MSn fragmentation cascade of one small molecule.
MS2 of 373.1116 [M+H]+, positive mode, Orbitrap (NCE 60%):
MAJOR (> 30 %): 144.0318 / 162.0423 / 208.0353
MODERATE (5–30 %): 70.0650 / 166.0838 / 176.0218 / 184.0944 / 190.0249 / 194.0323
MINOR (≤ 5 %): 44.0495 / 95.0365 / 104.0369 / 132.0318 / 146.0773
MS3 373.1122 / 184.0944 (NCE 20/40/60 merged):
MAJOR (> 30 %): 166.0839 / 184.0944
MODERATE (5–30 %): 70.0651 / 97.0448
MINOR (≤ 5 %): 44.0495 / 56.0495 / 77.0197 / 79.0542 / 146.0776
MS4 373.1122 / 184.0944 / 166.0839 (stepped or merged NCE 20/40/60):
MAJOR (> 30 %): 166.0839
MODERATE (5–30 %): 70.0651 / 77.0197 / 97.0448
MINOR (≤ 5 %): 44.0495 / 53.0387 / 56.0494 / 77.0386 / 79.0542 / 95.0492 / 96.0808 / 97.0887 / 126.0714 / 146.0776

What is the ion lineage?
C15H16F3N4O4+, minus C8H3N3O3 gives C7H13F3NO+, minus H2O gives C7H11F3N+
Formula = C15H15F3N4O4
Smiles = O=C(c1n[nH]c2ccc([N+](=O)[O-])cc12)N1CCC(C(F)(F)F)C(CO)C1
